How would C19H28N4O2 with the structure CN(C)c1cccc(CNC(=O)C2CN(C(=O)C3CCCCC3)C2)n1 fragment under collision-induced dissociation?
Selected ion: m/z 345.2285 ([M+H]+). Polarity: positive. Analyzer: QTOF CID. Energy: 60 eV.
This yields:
strong (>30%): 94.0656 106.0656 135.0920
medium (5-30%): 83.0861 92.0501 120.0685 206.1291
weak (<5%): 77.0393 79.0546 80.0500 108.0810 119.0603 152.1183 164.1193
